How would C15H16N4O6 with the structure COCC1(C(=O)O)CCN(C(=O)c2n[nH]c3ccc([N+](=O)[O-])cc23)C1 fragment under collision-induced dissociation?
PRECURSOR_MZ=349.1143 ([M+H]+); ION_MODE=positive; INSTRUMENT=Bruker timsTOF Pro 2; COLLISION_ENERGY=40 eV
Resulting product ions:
strong (>30%): 144.033 [C8H4N2O+] 190.025 [C8H4N3O3+]
medium (5-30%): 77.027 [C5H3N+] 81.034 [C5H5O+] 82.067 [C5H8N+] 113.061 [C6H9O2+] 142.087 [C7H12NO2+]
weak (<5%): 110.056
